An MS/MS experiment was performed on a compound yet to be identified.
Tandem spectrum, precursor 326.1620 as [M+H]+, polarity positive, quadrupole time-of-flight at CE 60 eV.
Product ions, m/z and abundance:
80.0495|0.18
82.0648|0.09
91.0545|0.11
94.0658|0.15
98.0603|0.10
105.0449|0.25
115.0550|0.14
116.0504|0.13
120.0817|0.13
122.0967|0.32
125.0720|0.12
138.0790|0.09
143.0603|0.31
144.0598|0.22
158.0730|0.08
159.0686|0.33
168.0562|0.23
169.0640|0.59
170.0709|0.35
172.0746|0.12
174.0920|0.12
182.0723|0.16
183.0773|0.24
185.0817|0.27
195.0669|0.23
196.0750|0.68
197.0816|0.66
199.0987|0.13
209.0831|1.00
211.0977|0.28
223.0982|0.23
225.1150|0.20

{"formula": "C17H19N5O2", "groups": "amide, alcohol, piperidine, pyrimidine", "smiles": "C=CC(O)C(=O)N1CCC(c2nccc(-c3cncnc3)n2)CC1"}
